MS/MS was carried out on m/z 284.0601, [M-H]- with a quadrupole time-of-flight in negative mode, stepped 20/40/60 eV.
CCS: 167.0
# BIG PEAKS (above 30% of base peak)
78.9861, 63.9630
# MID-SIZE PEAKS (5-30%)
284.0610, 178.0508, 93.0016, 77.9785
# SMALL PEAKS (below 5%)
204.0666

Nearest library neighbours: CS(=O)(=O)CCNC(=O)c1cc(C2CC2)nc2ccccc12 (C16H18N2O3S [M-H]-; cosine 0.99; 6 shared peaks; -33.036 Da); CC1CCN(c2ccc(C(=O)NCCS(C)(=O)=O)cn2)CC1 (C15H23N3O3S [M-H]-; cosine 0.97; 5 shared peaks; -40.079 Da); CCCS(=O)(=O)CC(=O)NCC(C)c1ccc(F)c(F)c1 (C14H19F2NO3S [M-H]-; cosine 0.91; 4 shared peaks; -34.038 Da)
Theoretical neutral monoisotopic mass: 285.0671
Formulas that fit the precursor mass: C12H15NO5S (+1.0 ppm), C12H13ClFN3O2 (-2.3 ppm), C13H8FN5O2 (+4.1 ppm), C9H13F2NO7 (+4.8 ppm), C18H8FN3 (-10.0 ppm); 36 CHNOPSFCl formulas within 10 ppm
What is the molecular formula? C12H15NO5S
Groups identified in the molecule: ester; amide; sulfone; methoxy; benzene ring
Assigned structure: COC(=O)c1ccc(C(=O)NCCS(C)(=O)=O)cc1
Putative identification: methyl 4-[(2-methanesulfonylethyl)carbamoyl]benzoate
